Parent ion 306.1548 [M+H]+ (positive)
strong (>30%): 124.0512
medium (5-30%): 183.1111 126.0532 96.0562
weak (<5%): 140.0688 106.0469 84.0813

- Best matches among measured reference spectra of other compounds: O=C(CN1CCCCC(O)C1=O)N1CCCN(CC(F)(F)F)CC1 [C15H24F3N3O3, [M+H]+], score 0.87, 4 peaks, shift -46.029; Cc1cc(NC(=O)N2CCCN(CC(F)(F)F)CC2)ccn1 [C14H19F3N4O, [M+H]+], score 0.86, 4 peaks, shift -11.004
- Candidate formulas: C9H19F4N5O2 (+0.1 ppm), C11H23ClF3N3O (-2.1 ppm), C12H18F3N5O (+3.9 ppm), C15H17F2N5 (+7.6 ppm); 20 CHNOPSFCl formulas within 10 ppm
- Which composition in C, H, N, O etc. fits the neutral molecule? C12H18F3N5O
- Which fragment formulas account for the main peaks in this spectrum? 183.1111 C7H14F3N2+, 126.0532 C4H7F3N+, 124.0512 C5H6N3O+, 106.0469 C4H6F2N+
- Best-matching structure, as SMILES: CC1CN(C(=O)Nc2ccn(C)n2)CCN1CC(F)(F)F
- MS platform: Bruker timsTOF Pro 2
- Collision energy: 40 eV
